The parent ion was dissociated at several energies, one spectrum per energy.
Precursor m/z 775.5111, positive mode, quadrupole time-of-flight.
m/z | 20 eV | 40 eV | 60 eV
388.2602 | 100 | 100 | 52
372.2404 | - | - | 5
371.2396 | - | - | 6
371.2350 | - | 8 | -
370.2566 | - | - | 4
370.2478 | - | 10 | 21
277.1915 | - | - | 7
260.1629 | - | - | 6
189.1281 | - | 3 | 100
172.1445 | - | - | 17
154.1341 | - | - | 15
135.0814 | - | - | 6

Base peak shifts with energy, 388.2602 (C22H34N3O3+) first, then 189.1281 (C13H17O+) at the top of the ramp.
ADDUCT: [2M+H]+
FORMULA: C22H33N3O3
NAME: N-(2-aminoethyl)-1-[1-(3-methoxy-4-methylphenyl)cyclopentanecarbonyl]piperidine-3-carboxamide
SMILES: COc1cc(C2(C(=O)N3CCCC(C(=O)NCCN)C3)CCCC2)ccc1C
